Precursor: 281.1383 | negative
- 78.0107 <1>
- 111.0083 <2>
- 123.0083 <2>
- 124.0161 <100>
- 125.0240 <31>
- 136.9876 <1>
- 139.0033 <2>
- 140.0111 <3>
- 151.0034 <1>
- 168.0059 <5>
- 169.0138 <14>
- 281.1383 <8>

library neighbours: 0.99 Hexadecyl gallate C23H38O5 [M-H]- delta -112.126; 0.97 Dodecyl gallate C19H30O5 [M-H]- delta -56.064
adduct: [M-H]-
candidate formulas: C9H23N4O4P (-0.4 ppm), C9H15FN10 (-3.3 ppm), C15H22O5 (-4.1 ppm), C11H18F4N4 (-4.2 ppm), C19H22S (+4.8 ppm); 10 CHNOPSFCl formulas within 5 ppm
formula: C15H22O5
precursor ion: C15H21O5-
fragments: 169.0138 C7H5O5-; 168.0059 C7H4O5-; 140.0111 C6H4O4-; 125.0240 C6H5O3-; 124.0161 C6H4O3-
diagnostic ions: 169.0138 = gallate
rdbe: 5
class: Benzene and substituted derivatives / Benzoic acids and derivatives
smiles: CCCCCCCCOC(=O)c1cc(O)c(O)c(O)c1
name: Octyl gallate
instrument: Orbitrap ID-X
collision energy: NCE 45
